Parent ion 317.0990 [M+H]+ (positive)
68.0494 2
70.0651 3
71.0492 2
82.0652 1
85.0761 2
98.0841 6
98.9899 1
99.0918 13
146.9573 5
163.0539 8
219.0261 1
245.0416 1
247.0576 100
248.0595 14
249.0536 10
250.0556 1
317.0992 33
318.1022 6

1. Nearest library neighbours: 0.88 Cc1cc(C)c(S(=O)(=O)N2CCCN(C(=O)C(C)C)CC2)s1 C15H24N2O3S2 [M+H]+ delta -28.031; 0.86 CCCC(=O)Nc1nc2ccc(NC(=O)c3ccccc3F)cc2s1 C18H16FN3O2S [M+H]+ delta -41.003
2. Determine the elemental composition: C13H20N2O3S2
3. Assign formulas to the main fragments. 247.0576 C9H15N2O2S2+, 99.0918 C5H11N2+, 98.0841 C5H10N2+
4. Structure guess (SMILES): O=S(=O)(c1cccs1)N1CCCN(C(=O)C(C)C)CC1
5. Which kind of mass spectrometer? Bruker timsTOF Pro 2
6. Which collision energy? stepped 20/40/60 eV
7. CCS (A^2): 164.1
